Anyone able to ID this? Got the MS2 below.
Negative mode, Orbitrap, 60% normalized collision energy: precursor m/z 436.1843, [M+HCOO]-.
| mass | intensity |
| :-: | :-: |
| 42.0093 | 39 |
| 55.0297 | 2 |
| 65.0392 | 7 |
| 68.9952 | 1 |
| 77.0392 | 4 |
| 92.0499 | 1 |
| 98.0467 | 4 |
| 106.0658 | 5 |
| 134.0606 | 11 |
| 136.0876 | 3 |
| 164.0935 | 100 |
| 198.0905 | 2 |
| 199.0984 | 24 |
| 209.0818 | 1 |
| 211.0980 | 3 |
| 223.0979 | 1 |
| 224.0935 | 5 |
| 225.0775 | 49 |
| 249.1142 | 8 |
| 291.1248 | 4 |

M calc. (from [M+HCOO]-): 436.1843 - 44.9982 = 391.1861 Da
There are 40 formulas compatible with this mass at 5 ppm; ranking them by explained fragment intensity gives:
C19H21N9O -2.1 ppm, 100%
C19H26FN5OS +4.8 ppm, 100%
C16H22FN9O2 -5.0 ppm, 100%
C19H29N5S2 -0.9 ppm, 95%
Fragment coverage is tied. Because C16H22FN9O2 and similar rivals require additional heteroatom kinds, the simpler C19H21N9O is chosen (-2.1 ppm; RDBE 14).
Peak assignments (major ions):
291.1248 C17H15N4O-, loss of C3H7N5O2
249.1142 C15H13N4-, loss of C5H9N5O3
225.0775 C12H9N4O-, loss of C8H13N5O2
224.0935 C12H10N5-, loss of C8H12N4O3
199.0984 C11H11N4-, loss of C9H11N5O3
164.0935 C7H10N5-, loss of C13H12N4O3
106.0658 C7H8N-, loss of C13H14N8O3
98.0467 C2H4N5-, loss of C18H18N4O3
65.0392 C5H5-, loss of C15H17N9O3
The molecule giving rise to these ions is CC1=C(C(=O)Nc2cccc(-c3n[nH]c(C4CC4)n3)c2)C(C)n2nnnc2N1C (C19H21N9O).
